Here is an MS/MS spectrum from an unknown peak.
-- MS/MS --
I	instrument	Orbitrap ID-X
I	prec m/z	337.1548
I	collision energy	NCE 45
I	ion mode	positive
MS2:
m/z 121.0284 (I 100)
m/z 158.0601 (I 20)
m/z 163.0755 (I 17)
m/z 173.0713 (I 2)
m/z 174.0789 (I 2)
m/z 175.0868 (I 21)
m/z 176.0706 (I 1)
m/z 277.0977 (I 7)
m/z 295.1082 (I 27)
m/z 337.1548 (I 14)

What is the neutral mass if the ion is [M+H]+? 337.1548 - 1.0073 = 336.1475 Da.
My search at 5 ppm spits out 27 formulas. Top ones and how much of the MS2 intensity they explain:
C11H22FN6O3P +0.1 ppm, 79%
C20H20N2O3 +0.4 ppm, 100%
C17H21FN2O4 -3.0 ppm, 83%
C14H21N6O2P +3.5 ppm, 86%
C13H17FN8O2 +5.0 ppm, 86%
Formula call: C20H20N2O3 | +0.4 ppm | RDBE 12
Main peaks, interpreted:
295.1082 C17H15N2O3+, loss of propene (C3H6)
277.0977 C17H13N2O2+, loss of C3H8O
175.0868 C10H11N2O+, loss of C10H10O2
163.0755 C10H11O2+, loss of C10H10N2O
158.0601 C10H8NO+, loss of C10H13NO2
121.0284 C7H5O2+, loss of C13H16N2O
Product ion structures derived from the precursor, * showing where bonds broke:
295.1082 *Oc1ccc(C(=O)NCc2cncc(-c3ccoc3)c2)cc1
277.0977 *c1ccc(C(=O)NCc2cncc(-c3ccoc3)c2)cc1
175.0868 *NCc1cncc(-c2ccoc2)c1
163.0755 *C(=O)c1ccc(OC(C)C)cc1
Formula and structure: C20H20N2O3; CC(C)Oc1ccc(C(=O)NCc2cncc(-c3ccoc3)c2)cc1
